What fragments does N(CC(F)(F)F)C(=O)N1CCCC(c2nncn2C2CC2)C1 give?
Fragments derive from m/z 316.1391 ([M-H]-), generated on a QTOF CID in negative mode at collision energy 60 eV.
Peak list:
**major, above 30% of base peak** 151.0994	103.9954	82.0415	76.0006
**moderate, 5-30%** 94.0404	68.9957
**minor, below 5%** 130.0404	122.0732	107.0507	107.0466	94.0423	81.0466
Collision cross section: 165.7
